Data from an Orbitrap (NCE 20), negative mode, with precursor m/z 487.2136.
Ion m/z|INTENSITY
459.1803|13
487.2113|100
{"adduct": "[M-H]-", "formula": "C23H32N6O4S", "smiles": "CCCc1nc(C)c2c(=O)nc(-c3cc(S(=O)(=O)N4CCN(CC)CC4)ccc3OCC)[nH]n12", "name": "2-[2-ethoxy-5-(4-ethylpiperazin-1-yl)sulfonylphenyl]-5-methyl-7-propyl-1H-imidazo[5,1-f][1,2,4]triazin-4-one"}
